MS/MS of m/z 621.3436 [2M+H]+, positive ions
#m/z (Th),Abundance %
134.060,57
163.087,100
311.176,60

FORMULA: C19H22N2O2
FRAGMENTS: 311.176 C19H23N2O2+, 163.087 C9H11N2O+, 134.060 C8H8NO+
GROUPS: amide; secondary amine; benzene ring
SMILES: NC(=O)c1cccc(CNCC2CCOC2c2ccccc2)c1
INSTRUMENT: Bruker timsTOF Pro 2
COLLISION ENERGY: 20/40/60 eV combined
CCS: 240.8
